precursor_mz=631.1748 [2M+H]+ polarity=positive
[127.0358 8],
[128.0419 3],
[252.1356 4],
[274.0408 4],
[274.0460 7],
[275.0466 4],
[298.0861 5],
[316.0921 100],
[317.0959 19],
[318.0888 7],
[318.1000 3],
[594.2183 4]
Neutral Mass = 315.0853
Formula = C13H15F2N3O2S
Rdbe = 7
Instrument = Bruker timsTOF Pro 2
Collision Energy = 40 eV
